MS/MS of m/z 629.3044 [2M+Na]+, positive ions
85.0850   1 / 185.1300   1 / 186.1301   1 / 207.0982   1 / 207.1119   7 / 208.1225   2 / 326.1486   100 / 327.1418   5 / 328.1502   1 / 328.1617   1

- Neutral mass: 303.1583
- Formula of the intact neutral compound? C16H21N3O3
- Which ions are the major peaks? 326.1486 C16H21N3NaO3+; 207.1119 C11H15N2O2+
- What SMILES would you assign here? CC(c1nc2ccccc2o1)N1CCOC(CNC(C)=O)C1
- Which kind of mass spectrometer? Bruker timsTOF Pro 2
- CE: stepped 20/40/60 eV
- Collision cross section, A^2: 239.6
